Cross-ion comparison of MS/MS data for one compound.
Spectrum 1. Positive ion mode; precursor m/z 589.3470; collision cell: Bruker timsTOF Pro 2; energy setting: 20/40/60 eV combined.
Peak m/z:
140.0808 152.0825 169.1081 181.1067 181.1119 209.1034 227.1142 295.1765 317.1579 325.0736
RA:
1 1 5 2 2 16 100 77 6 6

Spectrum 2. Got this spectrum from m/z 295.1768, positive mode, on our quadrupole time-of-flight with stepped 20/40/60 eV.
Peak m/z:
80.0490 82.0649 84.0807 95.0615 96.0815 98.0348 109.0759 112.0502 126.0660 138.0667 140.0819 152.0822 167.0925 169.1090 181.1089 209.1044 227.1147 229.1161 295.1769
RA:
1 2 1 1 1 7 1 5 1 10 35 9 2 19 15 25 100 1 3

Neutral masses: 294.1699 from 589.3470 as [2M+H]+, 294.1695 from 295.1768 as [M+H]+.
Formula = C14H22N4O3
Fragments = from the [2M+H]+ precursor, 295.1765 C14H23N4O3+, 227.1142 C9H15N4O3+, 209.1034 C9H13N4O2+, 169.1081 C7H13N4O+
Smiles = O=C(COC1CCCC1)N1CCCC(c2nc(=O)[nH][nH]2)C1
